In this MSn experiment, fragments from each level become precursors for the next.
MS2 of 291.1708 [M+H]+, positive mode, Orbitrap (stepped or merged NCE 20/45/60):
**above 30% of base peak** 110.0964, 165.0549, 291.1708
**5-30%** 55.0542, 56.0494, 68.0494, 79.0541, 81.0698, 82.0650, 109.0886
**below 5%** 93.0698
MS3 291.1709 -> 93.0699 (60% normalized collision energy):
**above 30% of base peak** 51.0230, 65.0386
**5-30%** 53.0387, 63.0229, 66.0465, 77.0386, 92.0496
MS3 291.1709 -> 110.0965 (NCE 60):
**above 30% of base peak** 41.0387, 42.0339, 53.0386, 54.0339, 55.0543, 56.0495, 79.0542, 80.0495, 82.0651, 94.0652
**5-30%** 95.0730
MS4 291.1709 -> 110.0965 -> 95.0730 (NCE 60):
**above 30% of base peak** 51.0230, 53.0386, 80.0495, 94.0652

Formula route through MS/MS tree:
C16H23N2O3+ -(C9H14N2O3)-> C7H9+
C16H23N2O3+ -(C9H11NO3)-> C7H12N+ -(CH3)-> C6H9N+
FORMULA	C16H22N2O3
SMILES	c1c(OC)ccc(OC)c1C(=O)NC1CN2CCC1CC2
